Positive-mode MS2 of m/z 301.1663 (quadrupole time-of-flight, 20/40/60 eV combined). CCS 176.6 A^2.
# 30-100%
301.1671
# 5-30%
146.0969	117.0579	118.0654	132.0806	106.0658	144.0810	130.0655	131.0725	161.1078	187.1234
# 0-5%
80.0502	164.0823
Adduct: [M+H]+
Neutral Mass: 300.1586
Candidate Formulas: C16H20N4O2 (+1.3 ppm), C12H25FO7 (+2.0 ppm), C13H21FN4O3 (-2.5 ppm), C16H28OS2 (+2.9 ppm), C12H26ClFN2O3 (-8.6 ppm); 26 CHNOPSFCl formulas within 10 ppm
Formula: C16H20N4O2
Fragments: 146.0969 C10H12N+, 132.0806 C9H10N+, 118.0654 C8H8N+, 117.0579 C8H7N+, 106.0658 C7H8N+
Name: 2-(methoxymethyl)-6-[4-(pyridin-2-yl)piperidin-1-yl]pyrimidin-4-ol
Smiles: COCc1nc(O)cc(N2CCC(c3ccccn3)CC2)n1
